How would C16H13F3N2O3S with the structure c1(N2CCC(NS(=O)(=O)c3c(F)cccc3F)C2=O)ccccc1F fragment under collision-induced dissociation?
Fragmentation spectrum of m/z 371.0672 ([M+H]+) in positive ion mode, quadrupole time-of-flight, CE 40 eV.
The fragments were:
(193.0777, 0.02); (178.0668, 0.07); (176.9821, 0.09); (164.0390, 0.04); (160.9876, 0.33); (159.0079, 0.02); (150.0723, 0.05); (149.0643, 0.03); (141.0266, 0.02); (129.0159, 0.06); (124.0566, 1.00); (123.0487, 0.14); (122.0409, 0.09); (113.0207, 0.05); (111.0486, 0.02); (77.0389, 0.05)
CCS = 175.6
